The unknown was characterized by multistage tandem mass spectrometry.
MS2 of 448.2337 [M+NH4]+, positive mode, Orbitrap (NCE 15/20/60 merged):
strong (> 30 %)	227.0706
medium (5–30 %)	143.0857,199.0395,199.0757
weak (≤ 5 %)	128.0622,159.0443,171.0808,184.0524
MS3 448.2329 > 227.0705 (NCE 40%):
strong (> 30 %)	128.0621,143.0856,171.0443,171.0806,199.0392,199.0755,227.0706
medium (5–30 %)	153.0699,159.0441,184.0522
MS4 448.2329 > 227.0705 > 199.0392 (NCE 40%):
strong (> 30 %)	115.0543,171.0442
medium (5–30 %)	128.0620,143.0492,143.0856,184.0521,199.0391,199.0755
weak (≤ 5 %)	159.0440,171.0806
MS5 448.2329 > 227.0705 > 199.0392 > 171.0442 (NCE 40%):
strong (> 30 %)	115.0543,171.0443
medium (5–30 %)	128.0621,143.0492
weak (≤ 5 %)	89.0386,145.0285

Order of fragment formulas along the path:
C24H34NO7+ -(C10H23NO4)-> C14H11O3+ -(C2H4)-> C12H7O3+ -(CO)-> C11H7O2+
FORMULA: C24H30O7
CLASS: Coumarins and derivatives / Furanocoumarins
SMILES: CC(C)CC(=O)OC1c2c(ccc3ccc(=O)oc23)OC1C(C)(C)OC(=O)CC(C)C
NAME: Athamantin
REPORTED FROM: Peucedanum oreoselinum, Oreoselinum nigrum
